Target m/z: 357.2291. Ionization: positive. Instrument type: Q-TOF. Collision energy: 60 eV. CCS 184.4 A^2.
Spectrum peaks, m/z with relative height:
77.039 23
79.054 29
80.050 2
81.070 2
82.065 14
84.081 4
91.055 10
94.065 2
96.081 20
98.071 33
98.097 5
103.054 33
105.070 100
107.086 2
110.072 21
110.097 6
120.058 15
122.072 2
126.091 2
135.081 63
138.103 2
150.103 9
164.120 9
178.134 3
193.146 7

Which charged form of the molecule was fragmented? [M+H]+. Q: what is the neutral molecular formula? C20H28N4O2. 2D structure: CCc1ccccc1OCC(=O)N1CCCC(Cn2nc(C)nc2C)C1.
